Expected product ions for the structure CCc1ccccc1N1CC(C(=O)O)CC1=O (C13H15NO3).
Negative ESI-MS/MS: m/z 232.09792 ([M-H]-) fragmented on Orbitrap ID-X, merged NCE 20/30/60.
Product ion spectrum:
55.01845:5 67.01842:8 99.00821:98 120.08135:10 146.06043:2 188.10727:100 202.08659:13 232.09697:70
